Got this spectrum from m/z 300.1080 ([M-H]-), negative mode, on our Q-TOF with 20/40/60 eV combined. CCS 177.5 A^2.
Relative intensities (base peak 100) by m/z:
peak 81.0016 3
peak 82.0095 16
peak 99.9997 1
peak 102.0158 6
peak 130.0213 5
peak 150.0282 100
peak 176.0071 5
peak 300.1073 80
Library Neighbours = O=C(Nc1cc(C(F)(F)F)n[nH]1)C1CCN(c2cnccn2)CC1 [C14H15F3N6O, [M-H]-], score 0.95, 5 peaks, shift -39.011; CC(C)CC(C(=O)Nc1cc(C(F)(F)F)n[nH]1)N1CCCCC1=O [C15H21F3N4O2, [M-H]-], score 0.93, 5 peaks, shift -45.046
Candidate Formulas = C12H14F3N5O (+0.8 ppm), C9H15F4N5O2 (-3.0 ppm), C11H24FNO3S2 (-9.6 ppm); 34 CHNOPSFCl formulas within 10 ppm
Formula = C12H14F3N5O
Rdbe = 7
Smiles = Cc1nn(C)c(C)c1CC(=O)Nc1cc(C(F)(F)F)n[nH]1
Name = N-[3-(trifluoromethyl)-1H-pyrazol-5-yl]-2-(1,3,5-trimethyl-1H-pyrazol-4-yl)acetamide
